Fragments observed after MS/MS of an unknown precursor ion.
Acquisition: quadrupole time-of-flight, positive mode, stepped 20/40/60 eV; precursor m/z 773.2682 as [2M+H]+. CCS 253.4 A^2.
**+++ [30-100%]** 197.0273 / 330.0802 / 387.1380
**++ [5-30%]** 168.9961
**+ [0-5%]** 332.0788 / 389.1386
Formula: C20H22N2O4S
Smiles: CCS(=O)(=O)c1ccccc1C(=O)Nc1cc(C(=O)NC2CC2)ccc1C
Name: N-cyclopropyl-3-[2-(ethanesulfonyl)benzamido]-4-methylbenzamide
